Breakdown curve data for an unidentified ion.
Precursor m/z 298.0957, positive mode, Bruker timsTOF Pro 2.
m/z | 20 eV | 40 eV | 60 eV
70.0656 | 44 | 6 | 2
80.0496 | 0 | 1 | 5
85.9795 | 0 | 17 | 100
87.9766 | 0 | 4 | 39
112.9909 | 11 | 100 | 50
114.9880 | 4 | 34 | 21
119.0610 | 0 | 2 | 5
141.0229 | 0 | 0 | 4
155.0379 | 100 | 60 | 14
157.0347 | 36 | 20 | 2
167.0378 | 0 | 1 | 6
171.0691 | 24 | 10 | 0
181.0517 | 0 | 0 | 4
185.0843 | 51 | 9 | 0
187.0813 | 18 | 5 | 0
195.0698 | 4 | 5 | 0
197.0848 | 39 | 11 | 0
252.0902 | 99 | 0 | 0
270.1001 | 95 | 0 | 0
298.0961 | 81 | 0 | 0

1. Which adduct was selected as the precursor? [M+H]+
2. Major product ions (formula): 270.1001 C12H17ClN3O2+; 252.0902 C12H15ClN3O+; 155.0379 C7H8ClN2+; 112.9909 C4H2ClN2+; 70.0656 C4H8N+
3. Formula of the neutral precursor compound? C13H16ClN3O3
4. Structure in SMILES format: CC(C)c1ncc(Cl)c(C(=O)N(CC(=O)O)C2CC2)n1
5. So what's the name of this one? 2-{1-[5-chloro-2-(propan-2-yl)pyrimidin-4-yl]-N-cyclopropylformamido}acetic acid
